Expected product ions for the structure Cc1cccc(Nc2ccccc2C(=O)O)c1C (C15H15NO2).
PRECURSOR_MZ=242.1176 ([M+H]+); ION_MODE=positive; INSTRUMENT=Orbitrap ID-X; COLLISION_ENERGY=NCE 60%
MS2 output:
224.1077   0.26 = C15H14NO+
223.0993   0.02 = C15H13NO+
222.0920   0.03
209.0841   1.00 = C14H11NO+
208.0763   0.27 = C14H10NO+
181.0890   0.10 = C13H11N+
180.0813   0.30 = C13H10N+
179.0736   0.02 = C13H9N+
